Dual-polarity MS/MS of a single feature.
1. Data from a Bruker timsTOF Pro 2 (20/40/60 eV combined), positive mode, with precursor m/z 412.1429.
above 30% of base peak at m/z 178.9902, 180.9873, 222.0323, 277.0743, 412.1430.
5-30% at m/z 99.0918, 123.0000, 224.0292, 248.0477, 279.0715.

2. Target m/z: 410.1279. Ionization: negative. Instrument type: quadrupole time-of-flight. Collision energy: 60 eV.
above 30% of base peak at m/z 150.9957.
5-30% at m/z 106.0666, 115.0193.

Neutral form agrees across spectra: 411.1356 from 412.1429 as [M+H]+, 411.1352 from 410.1279 as [M-H]-.
formula	C22H22ClN3O3
fragments	from the [M+H]+ precursor, 277.0743 C14H14ClN2O2+; 248.0477 C13H11ClNO2+; 222.0323 C11H9ClNO2+; 178.9902 C9H4ClO2+; 99.0918 C5H11N2+
smiles	Cc1ccc(NC(=O)CN2CCN(C(=O)c3cc4cc(Cl)ccc4o3)CC2)cc1
